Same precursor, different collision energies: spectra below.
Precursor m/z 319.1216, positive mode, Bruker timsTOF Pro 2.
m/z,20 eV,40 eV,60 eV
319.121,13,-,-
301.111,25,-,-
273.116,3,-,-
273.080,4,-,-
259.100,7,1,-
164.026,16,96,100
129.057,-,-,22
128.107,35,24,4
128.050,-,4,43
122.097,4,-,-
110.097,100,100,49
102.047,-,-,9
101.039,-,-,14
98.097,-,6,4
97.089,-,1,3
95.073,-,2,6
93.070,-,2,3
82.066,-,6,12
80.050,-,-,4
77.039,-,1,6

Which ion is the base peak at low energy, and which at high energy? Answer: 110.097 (C7H12N+) and 164.026 (C9H7ClN+), respectively.
{"adduct": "[M+H]+", "fragments": "301.111 C17H18ClN2O+; 164.026 C9H7ClN+; 129.057 C9H7N+; 128.107 C7H14NO+; 128.050 C9H6N+; 110.097 C7H12N+; 101.039 C8H5+; 82.066 C5H8N+", "formula": "C17H19ClN2O2", "smiles": "O=C(Cc1c[nH]c2cc(Cl)ccc12)N1CCCC2CC21CO"}
